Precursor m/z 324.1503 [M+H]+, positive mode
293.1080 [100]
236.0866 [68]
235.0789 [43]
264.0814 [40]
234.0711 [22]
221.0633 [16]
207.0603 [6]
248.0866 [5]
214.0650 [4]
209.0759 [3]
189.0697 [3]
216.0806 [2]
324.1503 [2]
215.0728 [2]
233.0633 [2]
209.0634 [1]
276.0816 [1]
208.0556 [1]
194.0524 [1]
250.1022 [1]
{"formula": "C19H18FN3O", "class": "Indoles and derivatives / Indoles", "groups": "lactam, secondary amine, benzene ring, indole, aryl fluoride", "smiles": "[nH]1c(-c2ccc(CNC)cc2)c2c3c(cc(F)cc13)C(=O)NCC2", "name": "Rucaparib", "instrument": "Orbitrap ID-X, MSn scans merged into one pseudo-MS2", "collision_energy": "merged NCE 15/20/40/60"}
